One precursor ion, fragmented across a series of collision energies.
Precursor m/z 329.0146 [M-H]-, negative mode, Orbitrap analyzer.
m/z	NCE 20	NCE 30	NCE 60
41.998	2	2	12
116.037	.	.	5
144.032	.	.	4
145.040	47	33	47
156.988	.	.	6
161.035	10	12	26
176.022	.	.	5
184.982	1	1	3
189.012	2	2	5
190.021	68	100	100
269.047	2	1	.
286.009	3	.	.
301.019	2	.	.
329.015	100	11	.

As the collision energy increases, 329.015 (C16H10ClN2O2S-) gives way to 190.021 (C9H6N2OS-) as the dominant ion.
{"fragments": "190.021 C9H6N2OS-, 145.040 C8H5N2O-, 41.998 CNO-", "formula": "C16H11ClN2O2S", "smiles": "c1cc(Cl)ccc1C(=O)CSc1nc(=O)c2ccccc2[nH]1"}
